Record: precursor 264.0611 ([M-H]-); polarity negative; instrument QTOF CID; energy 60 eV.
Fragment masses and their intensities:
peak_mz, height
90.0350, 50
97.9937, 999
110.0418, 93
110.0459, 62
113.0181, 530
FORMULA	C12H12FN3OS
RDBE	8
SMILES	Cn1ccnc1SCC(=O)Nc1cccc(F)c1
